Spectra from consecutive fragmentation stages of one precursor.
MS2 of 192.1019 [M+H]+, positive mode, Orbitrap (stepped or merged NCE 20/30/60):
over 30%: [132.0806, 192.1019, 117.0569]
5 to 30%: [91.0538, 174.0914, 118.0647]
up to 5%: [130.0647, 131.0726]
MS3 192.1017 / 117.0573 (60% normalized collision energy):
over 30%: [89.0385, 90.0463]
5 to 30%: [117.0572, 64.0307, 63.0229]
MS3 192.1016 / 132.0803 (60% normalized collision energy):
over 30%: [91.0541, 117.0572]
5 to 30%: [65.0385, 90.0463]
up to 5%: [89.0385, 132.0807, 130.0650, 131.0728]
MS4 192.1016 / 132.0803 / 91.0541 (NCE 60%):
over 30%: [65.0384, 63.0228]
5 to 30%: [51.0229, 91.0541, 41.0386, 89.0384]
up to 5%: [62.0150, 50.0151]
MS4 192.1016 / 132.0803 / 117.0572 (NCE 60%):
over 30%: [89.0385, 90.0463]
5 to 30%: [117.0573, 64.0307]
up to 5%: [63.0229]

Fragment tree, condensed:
C11H14NO2+, minus C3H7O2 gives C8H7N+
C11H14NO2+, minus C2H4O2 gives C9H10N+, minus C2H3N gives C7H7+
C11H14NO2+, minus C2H4O2 gives C9H10N+, minus CH3 gives C8H7N+
Molecular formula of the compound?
C11H13NO2
Write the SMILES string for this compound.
CN1CC(CC(=O)O)c2ccccc21
